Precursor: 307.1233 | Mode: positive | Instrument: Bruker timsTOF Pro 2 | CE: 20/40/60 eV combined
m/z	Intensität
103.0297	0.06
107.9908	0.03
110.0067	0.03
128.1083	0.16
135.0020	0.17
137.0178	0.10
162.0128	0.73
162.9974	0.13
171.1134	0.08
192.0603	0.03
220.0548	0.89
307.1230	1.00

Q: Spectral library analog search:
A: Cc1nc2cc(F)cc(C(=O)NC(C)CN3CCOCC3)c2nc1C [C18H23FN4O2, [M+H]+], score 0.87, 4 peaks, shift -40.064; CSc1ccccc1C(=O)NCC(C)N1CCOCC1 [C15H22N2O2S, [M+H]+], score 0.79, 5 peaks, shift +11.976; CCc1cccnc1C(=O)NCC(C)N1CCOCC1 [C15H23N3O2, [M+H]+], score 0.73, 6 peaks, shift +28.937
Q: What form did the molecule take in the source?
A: [M+H]+
Q: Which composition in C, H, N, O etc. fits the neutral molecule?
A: C14H18N4O2S
Q: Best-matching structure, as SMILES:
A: N1(CC(C)NC(=O)c2nc3cccnc3s2)CCOCC1
